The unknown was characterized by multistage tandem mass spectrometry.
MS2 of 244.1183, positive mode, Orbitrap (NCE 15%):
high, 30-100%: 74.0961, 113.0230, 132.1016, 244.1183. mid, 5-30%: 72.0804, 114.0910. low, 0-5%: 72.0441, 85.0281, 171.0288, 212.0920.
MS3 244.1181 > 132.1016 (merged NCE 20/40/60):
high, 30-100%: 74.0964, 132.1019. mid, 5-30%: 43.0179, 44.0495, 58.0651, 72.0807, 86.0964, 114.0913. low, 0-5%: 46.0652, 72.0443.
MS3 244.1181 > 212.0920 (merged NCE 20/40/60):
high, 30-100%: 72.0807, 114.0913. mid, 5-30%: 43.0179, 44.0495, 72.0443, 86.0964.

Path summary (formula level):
C11H18NO5+ -(C5H4O3)-> C6H14NO2+
C11H18NO5+ -(CH4O)-> C10H14NO4+
Adduct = [M+H]+
Formula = C11H17NO5
Smiles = CCN(CC)C(=O)COC(=O)C=CC(=O)OC
Name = Tepilamide
